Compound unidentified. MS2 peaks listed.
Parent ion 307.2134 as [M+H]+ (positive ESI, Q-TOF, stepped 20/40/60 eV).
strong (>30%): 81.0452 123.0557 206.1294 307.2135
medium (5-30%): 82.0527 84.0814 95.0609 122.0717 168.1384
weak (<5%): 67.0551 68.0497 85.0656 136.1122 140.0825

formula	C16H26N4O2
smiles	C1CN(C2CCCC2NC(=O)CCc2c[nH]cn2)CC1OC
name	3-(1H-imidazol-4-yl)-N-[(1R,2S)-2-(3-methoxypyrrolidin-1-yl)cyclopentyl]propanamide
